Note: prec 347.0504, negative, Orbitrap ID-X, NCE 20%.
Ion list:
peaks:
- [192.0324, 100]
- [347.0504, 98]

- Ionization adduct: [M-H]-
- Exact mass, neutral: 348.0589
- Composition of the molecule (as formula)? C16H11ClF2N4O
- Putative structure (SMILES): Cc1nc(C(=O)Nc2cc(F)cc(F)c2)nn1-c1cccc(Cl)c1
